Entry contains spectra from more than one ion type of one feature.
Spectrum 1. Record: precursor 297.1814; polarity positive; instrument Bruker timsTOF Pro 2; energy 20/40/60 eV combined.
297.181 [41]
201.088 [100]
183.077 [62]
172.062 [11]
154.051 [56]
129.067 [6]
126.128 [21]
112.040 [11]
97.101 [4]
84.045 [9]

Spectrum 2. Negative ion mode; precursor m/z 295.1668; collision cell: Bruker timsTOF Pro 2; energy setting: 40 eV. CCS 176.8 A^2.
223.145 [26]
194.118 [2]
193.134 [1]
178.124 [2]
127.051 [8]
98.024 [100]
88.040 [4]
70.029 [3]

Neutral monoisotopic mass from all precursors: 296.1741 from 297.1814 as [M+H]+, 296.1741 from 295.1668 as [M-H]-.
1. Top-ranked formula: C15H24N2O4
2. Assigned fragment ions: from the [M+H]+ precursor, 201.088 C8H13N2O4+, 183.077 C8H11N2O3+, 172.062 C7H10NO4+, 154.051 C7H8NO3+, 126.128 C8H16N+
3. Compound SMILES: C1(N2CC(C(=O)NCCC(=O)O)CC2=O)CCCCCC1
